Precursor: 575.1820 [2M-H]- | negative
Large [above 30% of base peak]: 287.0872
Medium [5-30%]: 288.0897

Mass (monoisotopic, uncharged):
288.0944
Molecular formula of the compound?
C12H17FN2O3S
Main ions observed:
287.0872 C12H16FN2O3S-
Instrument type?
Bruker timsTOF Pro 2
CE:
20 eV
CCS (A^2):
227.3
